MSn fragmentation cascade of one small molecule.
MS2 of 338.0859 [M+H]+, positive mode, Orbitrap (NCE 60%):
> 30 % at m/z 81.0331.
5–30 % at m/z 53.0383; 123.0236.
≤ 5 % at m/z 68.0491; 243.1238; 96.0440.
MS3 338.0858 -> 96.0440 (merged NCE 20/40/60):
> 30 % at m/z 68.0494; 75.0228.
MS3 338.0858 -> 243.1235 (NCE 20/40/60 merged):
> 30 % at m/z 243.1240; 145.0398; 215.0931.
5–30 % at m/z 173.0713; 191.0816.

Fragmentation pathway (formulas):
C16H17FNO4S+ -(C11H11FO3S)-> C5H6NO+
Anyone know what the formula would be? C16H16FNO4S. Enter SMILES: O=C(c1cccc(F)c1)N1CCC(S(=O)(=O)Cc2ccco2)C1.
